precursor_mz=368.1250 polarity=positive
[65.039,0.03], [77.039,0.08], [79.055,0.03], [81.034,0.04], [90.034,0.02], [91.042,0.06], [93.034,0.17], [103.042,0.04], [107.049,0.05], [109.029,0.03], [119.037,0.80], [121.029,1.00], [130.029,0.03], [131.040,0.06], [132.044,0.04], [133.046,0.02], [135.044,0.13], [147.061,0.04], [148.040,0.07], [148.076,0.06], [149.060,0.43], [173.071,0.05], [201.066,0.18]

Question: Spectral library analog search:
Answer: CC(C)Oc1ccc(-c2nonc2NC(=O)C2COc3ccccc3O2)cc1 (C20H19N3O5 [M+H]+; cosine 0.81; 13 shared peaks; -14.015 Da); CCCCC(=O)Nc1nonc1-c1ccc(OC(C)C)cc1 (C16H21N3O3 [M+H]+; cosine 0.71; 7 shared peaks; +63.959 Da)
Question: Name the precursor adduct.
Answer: [M+H]+
Question: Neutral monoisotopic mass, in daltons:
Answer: 367.1168
Question: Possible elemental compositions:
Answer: C19H17N3O5 (+2.5 ppm), C10H19F5N5O2P (-5.3 ppm), C14H17F4N3O4 (+6.0 ppm), C11H20Cl2FN9 (-7.0 ppm); 102 CHNOPSFCl formulas within 10 ppm
Question: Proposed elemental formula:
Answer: C19H17N3O5
Question: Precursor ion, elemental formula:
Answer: C19H18N3O5+
Question: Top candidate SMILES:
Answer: c1(NC(=O)C2COc3ccccc3O2)nonc1-c1ccc(OCC)cc1
Question: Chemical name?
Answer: N-[4-(4-ethoxyphenyl)-1,2,5-oxadiazol-3-yl]-2,3-dihydro-1,4-benzodioxine-2-carboxamide
Question: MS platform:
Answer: Bruker timsTOF Pro 2
Question: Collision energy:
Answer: 60 eV
Question: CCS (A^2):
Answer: 180.9
